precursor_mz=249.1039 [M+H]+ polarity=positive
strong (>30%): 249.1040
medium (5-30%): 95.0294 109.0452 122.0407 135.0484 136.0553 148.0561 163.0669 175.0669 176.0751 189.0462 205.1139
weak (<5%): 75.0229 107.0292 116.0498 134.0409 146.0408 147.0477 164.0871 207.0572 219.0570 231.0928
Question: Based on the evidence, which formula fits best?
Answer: C13H13FN2O2
Question: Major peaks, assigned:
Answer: 231.0928 C13H12FN2O+, 205.1139 C12H14FN2+, 189.0462 C10H6FN2O+, 176.0751 C10H9FN2+, 175.0669 C10H8FN2+, 163.0669 C9H8FN2+, 109.0452 C7H6F+, 95.0294 C6H4F+
Question: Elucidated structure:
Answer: c1ccc(-n2ncc(C(=O)O)c2CCC)cc1F
Question: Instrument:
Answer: Bruker timsTOF Pro 2
Question: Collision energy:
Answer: stepped 20/40/60 eV
Question: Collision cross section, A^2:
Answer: 153.9
